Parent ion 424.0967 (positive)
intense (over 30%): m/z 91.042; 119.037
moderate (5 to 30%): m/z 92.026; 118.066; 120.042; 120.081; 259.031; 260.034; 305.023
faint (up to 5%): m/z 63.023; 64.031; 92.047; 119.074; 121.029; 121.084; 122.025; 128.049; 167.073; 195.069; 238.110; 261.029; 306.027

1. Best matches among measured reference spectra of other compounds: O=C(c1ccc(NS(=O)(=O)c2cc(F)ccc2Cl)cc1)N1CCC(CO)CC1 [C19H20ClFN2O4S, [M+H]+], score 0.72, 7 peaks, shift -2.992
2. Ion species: [M+H]+
3. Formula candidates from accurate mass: C15H22ClF4NO4S (0.0 ppm), C21H17N3O5S (+1.3 ppm), C19H22NO6PS (-2.7 ppm), C16H18ClN7O3S (+3.3 ppm), C13H24ClFNO9P (+7.8 ppm); 231 CHNOPSFCl formulas within 10 ppm
4. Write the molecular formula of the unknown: C21H17N3O5S
5. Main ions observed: 120.081 C8H10N+; 119.037 C7H5NO+; 91.042 C6H5N+
6. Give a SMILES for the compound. O=C(c1ccc(NS(=O)(=O)c2cccc([N+](=O)[O-])c2)cc1)N1CCc2ccccc21
7. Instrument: Bruker timsTOF Pro 2
8. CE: 60 eV
9. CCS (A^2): 192.8
